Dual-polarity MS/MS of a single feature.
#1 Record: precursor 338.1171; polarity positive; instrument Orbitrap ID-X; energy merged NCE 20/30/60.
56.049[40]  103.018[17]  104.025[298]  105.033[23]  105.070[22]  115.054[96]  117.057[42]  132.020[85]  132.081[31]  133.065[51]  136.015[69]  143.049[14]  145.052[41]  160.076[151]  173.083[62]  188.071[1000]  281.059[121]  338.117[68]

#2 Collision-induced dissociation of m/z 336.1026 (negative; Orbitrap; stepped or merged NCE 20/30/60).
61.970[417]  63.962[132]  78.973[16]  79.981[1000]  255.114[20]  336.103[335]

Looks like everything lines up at 337.1098 from 338.1171 as [M+H]+, 337.1099 from 336.1026 as [M-H]- neutral.
{"formula": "C15H19N3O4S", "fragments": "from the [M-H]- precursor, 79.981 H2NO2S-, 63.962 O2S-, 61.970 NOS-", "smiles": "NS(=O)(=O)C1CCN(C(=O)c2ccc(C(=O)NC3CC3)cc2)C1", "name": "N-cyclopropyl-4-(3-sulfamoylpyrrolidine-1-carbonyl)benzamide"}
